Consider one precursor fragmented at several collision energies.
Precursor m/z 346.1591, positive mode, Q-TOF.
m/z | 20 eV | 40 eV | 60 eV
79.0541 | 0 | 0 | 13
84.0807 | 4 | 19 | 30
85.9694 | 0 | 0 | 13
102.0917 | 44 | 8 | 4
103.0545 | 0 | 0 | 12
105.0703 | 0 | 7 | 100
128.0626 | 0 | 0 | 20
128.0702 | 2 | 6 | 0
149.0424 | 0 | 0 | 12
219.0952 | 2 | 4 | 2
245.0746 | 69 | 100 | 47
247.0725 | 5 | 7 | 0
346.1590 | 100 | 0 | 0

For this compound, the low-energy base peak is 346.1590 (C18H24N3O2S+) and the high-energy base peak is 105.0703 (C8H9+).
adduct: [M+H]+
fragments: 245.0746 C13H13N2OS+, 105.0703 C8H9+, 103.0545 C8H7+, 102.0917 C5H12NO+, 84.0807 C5H10N+, 79.0541 C6H7+
formula: C18H23N3O2S
smiles: Cc1cccc(Cc2sc(NC(=O)N3CCC(O)CC3)nc2C)c1
